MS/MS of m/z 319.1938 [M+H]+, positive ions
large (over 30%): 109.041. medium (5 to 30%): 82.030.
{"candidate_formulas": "C15H28FN2O2P (-2.3 ppm), C17H23FN4O (+2.9 ppm), C17H31FS2 (+4.4 ppm), C18H32Cl2 (-5.0 ppm), C14H27FN4OS (-7.7 ppm); 18 CHNOPSFCl formulas within 10 ppm", "formula": "C17H23FN4O", "groups": "amide; pyridine; pyrazole; aryl fluoride", "smiles": "C(=O)(NCCc1ccc(F)cn1)c1cnn(C(CC)CC)c1C", "instrument": "Bruker timsTOF Pro 2", "collision_energy": "60 eV", "ccs": "180.4"}
